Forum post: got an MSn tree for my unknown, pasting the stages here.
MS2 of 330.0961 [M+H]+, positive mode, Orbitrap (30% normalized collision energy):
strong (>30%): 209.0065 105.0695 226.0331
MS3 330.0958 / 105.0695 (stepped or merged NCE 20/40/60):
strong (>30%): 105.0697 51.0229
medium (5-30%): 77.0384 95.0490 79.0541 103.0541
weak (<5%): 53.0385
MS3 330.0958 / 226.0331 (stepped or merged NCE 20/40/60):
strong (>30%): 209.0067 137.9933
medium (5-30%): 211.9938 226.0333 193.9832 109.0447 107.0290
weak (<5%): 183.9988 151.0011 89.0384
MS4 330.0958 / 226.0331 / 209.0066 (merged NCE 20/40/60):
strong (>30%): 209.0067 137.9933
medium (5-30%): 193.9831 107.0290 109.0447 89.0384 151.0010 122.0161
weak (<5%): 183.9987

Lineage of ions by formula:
C18H17FNO2S+, minus C10H8FNO2S gives C8H9+
C18H17FNO2S+, minus C8H8 gives C10H9FNO2S+, minus H3N gives C10H6FO2S+
MolecularFormula: C18H16FNO2S. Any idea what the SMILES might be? COc1c(C(=O)NC(C)c2ccccc2)sc2cccc(F)c12.
